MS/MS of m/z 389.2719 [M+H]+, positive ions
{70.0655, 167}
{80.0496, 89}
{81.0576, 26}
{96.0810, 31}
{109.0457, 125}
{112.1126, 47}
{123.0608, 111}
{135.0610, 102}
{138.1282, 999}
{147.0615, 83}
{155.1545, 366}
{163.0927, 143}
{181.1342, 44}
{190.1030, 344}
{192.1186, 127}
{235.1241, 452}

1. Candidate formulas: C21H40O4S (-0.3 ppm), C19H34F2N4O2 (-0.9 ppm), C22H33FN4O (+2.0 ppm), C17H33F5N4 (+5.4 ppm), C24H36O4 (+8.4 ppm); 25 CHNOPSFCl formulas within 10 ppm
2. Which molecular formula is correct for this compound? C22H33FN4O
3. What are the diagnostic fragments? 109.0457 = fluorobenzyl
4. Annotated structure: O=C(NCC1CNCCC1c1ccc(F)cc1)N1CCC2(CCNCC2)CC1
5. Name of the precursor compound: rac-N-{[(3R,4R)-4-(4-fluorophenyl)piperidin-3-yl]methyl}-3,9-diazaspiro[5.5]undecane-3-carboxamide
6. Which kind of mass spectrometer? Bruker timsTOF Pro 2
7. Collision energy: 60 eV
8. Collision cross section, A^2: 204.5
